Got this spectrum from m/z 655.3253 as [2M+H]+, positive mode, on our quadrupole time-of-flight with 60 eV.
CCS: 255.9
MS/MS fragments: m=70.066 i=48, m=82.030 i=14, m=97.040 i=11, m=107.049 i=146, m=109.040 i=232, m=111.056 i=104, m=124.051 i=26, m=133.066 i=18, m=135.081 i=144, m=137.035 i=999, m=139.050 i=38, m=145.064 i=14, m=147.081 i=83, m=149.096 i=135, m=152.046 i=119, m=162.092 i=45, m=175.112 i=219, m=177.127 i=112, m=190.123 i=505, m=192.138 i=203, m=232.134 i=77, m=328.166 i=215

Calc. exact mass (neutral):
327.1583
Can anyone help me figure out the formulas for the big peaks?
190.123 C12H16NO+; 137.035 C6H5N2O2+; 109.040 C5H5N2O+
Which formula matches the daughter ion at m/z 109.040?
C5H5N2O+
Which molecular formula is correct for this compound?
C18H21N3O3
Substructures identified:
amide; benzene ring; pyrrolidine; pyrimidine
Best-matching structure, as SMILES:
CCOc1ccc(C2CCCN2C(=O)Cn2cccnc2=O)cc1
